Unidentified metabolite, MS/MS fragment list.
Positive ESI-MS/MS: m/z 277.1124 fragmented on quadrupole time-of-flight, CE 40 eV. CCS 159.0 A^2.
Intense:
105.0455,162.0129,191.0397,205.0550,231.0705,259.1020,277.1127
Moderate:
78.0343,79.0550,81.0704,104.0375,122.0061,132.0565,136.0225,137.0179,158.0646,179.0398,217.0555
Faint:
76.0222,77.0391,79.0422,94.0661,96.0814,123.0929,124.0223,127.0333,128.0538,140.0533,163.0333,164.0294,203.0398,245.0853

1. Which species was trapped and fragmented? [M+H]+
2. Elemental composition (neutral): C13H16N4OS
3. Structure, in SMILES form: OCC1CCCN(c2nnc(-c3ccccn3)s2)C1
